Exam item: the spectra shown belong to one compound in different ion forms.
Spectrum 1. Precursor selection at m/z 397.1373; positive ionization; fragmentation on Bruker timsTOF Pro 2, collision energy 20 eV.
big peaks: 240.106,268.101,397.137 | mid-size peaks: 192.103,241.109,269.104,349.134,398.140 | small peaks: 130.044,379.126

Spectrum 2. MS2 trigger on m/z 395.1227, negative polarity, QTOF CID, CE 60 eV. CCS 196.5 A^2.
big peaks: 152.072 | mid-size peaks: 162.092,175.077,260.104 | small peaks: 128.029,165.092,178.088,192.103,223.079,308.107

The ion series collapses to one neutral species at 396.1300 from 397.1373 as [M+H]+; 396.1300 from 395.1227 as [M-H]-.
{"formula": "C17H24N4O3S2", "fragments": "from the [M-H]- precursor, 192.103 C11H14NO2-, 178.088 C10H12NO2-, 175.077 C11H11O2-, 162.092 C10H12NO-, 152.072 C8H10NO2-", "smiles": "CCc1nnc(NC(=O)C(CCSC)N2C(=O)C3CCCCC3C2=O)s1", "name": "2-(1,3-dioxo-octahydro-1H-isoindol-2-yl)-N-(5-ethyl-1,3,4-thiadiazol-2-yl)-4-(methylsulfanyl)butanamide"}
